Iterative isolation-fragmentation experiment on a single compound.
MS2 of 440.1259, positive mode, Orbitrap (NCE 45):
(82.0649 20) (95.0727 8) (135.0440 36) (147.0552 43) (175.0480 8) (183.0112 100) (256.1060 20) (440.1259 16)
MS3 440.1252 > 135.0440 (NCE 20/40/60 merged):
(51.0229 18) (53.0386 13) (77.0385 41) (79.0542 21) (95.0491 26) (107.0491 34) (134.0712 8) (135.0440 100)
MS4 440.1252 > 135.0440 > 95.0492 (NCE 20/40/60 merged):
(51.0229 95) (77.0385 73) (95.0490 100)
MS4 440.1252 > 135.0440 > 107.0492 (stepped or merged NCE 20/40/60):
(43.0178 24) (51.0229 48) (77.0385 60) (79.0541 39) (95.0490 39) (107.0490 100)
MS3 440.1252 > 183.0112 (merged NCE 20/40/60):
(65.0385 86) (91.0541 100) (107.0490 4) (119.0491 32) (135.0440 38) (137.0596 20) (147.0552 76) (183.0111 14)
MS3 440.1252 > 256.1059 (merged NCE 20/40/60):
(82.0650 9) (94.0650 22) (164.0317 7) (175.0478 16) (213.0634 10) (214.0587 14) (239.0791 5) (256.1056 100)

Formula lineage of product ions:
C20H21F3N3O3S+ -(C12H14F3N3)-> C8H7O3S+
C20H21F3N3O3S+ -(C8H8O3S)-> C12H13F3N3+
{"adduct": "[M+H]+", "formula": "C20H20F3N3O3S", "smiles": "O=S(=O)(c1ccc2c(c1)CCO2)N1CCC2CN(c3ccc(C(F)(F)F)cn3)CC21"}
